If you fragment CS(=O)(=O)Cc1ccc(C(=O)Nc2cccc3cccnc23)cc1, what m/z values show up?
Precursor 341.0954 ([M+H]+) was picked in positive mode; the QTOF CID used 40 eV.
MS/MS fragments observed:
strong (>30%): 244.1005 118.0420 [C8H6O+]
medium (5-30%): 197.0274 [C9H9O3S+] 90.0468 [C7H6+]
weak (<5%): 133.0291 89.0389 [C7H5+]
Collision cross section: 184.7
